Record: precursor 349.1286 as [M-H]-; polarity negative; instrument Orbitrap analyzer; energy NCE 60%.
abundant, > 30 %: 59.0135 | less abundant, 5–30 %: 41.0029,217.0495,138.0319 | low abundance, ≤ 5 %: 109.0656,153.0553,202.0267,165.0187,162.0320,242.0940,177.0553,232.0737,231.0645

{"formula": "C18H22O7", "smiles": "COc1cc(OC)c2c(=O)cc(CC(O)CCCCC(=O)O)oc2c1", "name": "7-(5,7-Dimethoxy-4-oxochromen-2-yl)-6-hydroxyheptanoic acid"}
